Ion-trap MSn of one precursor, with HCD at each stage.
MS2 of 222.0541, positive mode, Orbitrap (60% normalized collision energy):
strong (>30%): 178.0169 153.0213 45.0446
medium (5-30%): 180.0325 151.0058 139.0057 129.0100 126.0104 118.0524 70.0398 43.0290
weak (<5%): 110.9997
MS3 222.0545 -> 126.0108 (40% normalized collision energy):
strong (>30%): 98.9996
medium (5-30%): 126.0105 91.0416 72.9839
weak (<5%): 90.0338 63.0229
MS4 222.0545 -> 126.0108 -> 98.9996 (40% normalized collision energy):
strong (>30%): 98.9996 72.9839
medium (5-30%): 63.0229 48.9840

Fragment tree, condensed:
C9H9ClN5+ -(C3H4N4)-> C6H5ClN+ -(CHN)-> C5H4Cl+
adduct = [M+H]+
formula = C9H8ClN5
class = Triazines / Aminotriazines
smiles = Nc1ncnc(Nc2ccc(Cl)cc2)n1
name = Chlorazanil
